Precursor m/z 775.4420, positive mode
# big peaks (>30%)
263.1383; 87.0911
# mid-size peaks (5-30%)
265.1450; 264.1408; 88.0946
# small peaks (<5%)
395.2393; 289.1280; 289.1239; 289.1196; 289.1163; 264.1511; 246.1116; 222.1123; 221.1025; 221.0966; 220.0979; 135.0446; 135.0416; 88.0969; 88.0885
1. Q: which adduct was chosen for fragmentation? [2M+H]+
2. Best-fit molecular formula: C21H29N3O4
3. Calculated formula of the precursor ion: C42H59N6O8+
4. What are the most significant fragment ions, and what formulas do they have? 263.1383 C14H19N2O3+, 135.0446 C8H7O2+, 87.0911 C4H11N2+
5. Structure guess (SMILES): O=C(CCc1ccc2c(c1)OCO2)N1CCN(C(=O)NC2CCCCC2)CC1
6. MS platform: Bruker timsTOF Pro 2
7. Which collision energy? 60 eV
8. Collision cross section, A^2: 278.5
